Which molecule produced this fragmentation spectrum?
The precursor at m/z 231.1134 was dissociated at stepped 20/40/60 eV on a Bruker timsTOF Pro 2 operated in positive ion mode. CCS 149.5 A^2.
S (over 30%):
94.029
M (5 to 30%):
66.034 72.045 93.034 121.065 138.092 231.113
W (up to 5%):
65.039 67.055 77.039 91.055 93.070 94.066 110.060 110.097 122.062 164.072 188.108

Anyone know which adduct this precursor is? [M+H-CH3OH]+. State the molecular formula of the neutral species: C14H18N2O3. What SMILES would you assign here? COC(=O)C1C2CCC(C2)C1NC(=O)c1ccc[nH]1.
